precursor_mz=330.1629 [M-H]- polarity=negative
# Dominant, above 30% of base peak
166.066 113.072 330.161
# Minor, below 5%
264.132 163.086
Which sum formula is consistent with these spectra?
C18H22FN3O2
Sum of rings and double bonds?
9
Report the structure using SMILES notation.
o1nc(C2CC2)nc1C(NC(=O)CCc1ccc(F)cc1)C(C)C
Instrument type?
Bruker timsTOF Pro 2
Energy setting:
20 eV
CCS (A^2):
183.2
